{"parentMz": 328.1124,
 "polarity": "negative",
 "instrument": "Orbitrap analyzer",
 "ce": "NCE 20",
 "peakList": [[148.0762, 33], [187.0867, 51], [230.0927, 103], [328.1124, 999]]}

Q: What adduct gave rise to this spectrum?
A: [M-H]-
Q: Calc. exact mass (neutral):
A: 329.1198
Q: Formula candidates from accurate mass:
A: C17H19N3O2S (-0.4 ppm), C15H13F2N7 (-1.1 ppm), C10H22ClFN5O2P (+4.0 ppm); 26 CHNOPSFCl formulas within 5 ppm
Q: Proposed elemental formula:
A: C17H19N3O2S
Q: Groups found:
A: amide; benzene ring; thiophene
Q: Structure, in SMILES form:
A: CCC(=O)Nc1ccc(C(C)=NNC(=O)c2ccc(C)s2)cc1
Q: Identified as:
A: N-{4-[(1E)-1-{2-[(5-methylthiophen-2-yl)carbonyl]hydrazinylidene}ethyl]phenyl}propanamide
